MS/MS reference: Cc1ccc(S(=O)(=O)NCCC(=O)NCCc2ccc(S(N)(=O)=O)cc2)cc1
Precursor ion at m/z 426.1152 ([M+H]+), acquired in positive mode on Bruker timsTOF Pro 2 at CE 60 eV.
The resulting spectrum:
- big peaks [above 30% of base peak]: 91.054 [C7H7+]
- mid-size peaks [5-30%]: 184.043 [C8H10NO2S+], 155.016 [C7H7O2S+], 139.022 [C7H7OS+], 120.081 [C8H10N+], 103.055 [C8H7+]
- small peaks [below 5%]: 167.016 [C8H7O2S+], 121.065, 111.026 [C6H7S+], 107.049, 105.070 [C8H9+], 77.038 [C6H5+], 65.038
CCS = 188.9
